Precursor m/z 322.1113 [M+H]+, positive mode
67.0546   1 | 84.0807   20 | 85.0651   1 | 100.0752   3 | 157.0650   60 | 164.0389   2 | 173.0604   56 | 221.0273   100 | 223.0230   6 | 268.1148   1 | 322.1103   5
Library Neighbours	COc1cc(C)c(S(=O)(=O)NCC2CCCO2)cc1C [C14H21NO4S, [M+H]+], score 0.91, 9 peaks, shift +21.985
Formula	C16H19NO4S
Fragments	221.0273 C11H9O3S+, 157.0650 C11H9O+, 84.0807 C5H10N+
Rdbe	8
Smiles	S(=O)(=O)(NCC1CCCO1)c1ccc(OC)c2ccccc12
Instrument	Bruker timsTOF Pro 2
Collision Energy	20 eV
Ccs	170.8
